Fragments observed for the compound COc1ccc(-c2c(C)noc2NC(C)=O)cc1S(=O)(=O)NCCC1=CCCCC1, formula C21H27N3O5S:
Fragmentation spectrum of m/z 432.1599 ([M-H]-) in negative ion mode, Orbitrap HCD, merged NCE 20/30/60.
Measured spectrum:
HIGH [over 30%]: 108.0210, 155.9878, 347.1429 [C18H23N2O3S-], 390.1490 [C19H24N3O4S-], 432.1594 [C21H26N3O5S-]. MID [5 to 30%]: 41.9980 [CNO-], 156.9956, 305.0956 [C15H17N2O3S-].
